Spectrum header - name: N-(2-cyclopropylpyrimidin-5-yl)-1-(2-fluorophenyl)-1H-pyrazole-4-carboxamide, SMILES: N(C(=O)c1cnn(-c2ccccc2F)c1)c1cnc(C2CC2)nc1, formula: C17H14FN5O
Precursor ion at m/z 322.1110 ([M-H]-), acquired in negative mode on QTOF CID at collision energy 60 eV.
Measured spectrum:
110.041 ; intensité 100 / 141.045 ; intensité 83 <C9H5N2-> / 134.072 ; intensité 74 <C7H8N3-> / 107.062 ; intensité 46 <C6H7N2-> / 90.035 ; intensité 16 <C6H4N-> / 133.064 ; intensité 11 / 134.041 ; intensité 7 / 95.031 ; intensité 6 <C6H4F->
